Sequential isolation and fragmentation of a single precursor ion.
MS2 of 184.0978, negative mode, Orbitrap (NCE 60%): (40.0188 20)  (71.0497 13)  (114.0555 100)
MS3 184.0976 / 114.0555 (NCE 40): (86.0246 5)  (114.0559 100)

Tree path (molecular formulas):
C9H14NO3-, minus C4H6O gives C5H8NO2-
Adduct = [M-H]-
Formula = C9H15NO3
Smiles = CC(C)C(=O)N1CCCC1C(=O)O
Name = 1-(2-methylpropanoyl)pyrrolidine-2-carboxylic acid
